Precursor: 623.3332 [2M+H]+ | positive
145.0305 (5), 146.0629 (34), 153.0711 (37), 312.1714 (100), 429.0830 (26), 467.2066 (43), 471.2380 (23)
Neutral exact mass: 311.1634. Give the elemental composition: C18H21N3O2. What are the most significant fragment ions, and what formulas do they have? 312.1714 C18H22N3O2+. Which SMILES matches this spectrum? Cc1noc(C)c1C(C)CNC(=O)c1cc2c(C)cccn2c1. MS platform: Bruker timsTOF Pro 2. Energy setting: 40 eV. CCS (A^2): 236.1.
